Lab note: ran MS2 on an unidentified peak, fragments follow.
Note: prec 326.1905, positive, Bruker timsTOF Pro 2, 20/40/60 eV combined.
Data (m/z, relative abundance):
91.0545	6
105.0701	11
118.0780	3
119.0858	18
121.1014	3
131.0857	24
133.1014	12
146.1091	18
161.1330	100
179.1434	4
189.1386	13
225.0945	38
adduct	[M+NH4]+
formula	C16H24N2O2S
smiles	Cc1cc(C(C)(C)C)cc(C)c1S(=O)(=O)NC(C)CC#N
